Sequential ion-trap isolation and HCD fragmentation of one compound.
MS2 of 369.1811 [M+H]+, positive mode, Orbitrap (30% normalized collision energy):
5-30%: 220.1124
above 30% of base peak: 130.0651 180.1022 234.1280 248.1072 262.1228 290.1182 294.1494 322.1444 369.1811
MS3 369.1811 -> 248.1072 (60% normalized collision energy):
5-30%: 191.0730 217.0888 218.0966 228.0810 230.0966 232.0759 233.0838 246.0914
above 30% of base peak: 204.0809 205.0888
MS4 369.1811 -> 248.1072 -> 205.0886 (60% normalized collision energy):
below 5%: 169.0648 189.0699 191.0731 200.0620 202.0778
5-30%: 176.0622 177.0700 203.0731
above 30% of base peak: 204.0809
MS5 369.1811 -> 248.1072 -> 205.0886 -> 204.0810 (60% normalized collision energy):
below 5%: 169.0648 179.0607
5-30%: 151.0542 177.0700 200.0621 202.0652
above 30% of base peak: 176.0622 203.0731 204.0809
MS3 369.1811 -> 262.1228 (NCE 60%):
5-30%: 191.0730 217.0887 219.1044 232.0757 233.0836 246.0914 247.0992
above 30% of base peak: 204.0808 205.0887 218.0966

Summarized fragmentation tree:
C21H25N2O4+ -(C4H11NO3)-> C17H14NO+ -(C2H3O)-> C15H11N+ -(H)-> C15H10N+
C21H25N2O4+ -(C3H9NO3)-> C18H16NO+
formula: C21H24N2O4
smiles: CC=C1C[N+](C)([O-])C2Cc3c([nH]c4ccccc34)C(=O)CC1C2C(=O)OC
